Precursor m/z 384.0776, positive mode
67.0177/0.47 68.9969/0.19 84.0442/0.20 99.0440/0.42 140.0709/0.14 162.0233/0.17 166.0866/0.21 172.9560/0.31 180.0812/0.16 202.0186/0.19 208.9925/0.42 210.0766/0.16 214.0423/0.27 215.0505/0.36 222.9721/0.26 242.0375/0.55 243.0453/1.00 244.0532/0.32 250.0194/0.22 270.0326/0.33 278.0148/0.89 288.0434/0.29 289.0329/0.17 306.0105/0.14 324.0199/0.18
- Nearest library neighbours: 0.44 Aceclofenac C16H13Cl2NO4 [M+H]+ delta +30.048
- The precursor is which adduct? [M+H]+
- Molecular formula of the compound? C18H19Cl2NO4
- Any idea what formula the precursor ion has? C18H20Cl2NO4+
- Name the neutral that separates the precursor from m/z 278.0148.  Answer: C4H10O3
- Instrument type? Orbitrap ID-X
- CE: 60% (normalized)
